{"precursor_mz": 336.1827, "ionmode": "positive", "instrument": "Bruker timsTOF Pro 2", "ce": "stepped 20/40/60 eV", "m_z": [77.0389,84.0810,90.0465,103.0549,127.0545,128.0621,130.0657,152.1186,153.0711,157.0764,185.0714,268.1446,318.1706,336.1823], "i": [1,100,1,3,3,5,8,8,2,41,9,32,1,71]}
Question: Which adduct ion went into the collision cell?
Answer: [M+H]+
Question: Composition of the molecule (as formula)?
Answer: C19H21N5O
Question: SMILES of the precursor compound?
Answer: O=C(Cc1ccc(-n2cccn2)cc1)N1CCCC(n2cccn2)C1
Question: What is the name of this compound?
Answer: 2-[4-(1H-pyrazol-1-yl)phenyl]-1-[3-(1H-pyrazol-1-yl)piperidin-1-yl]ethan-1-one
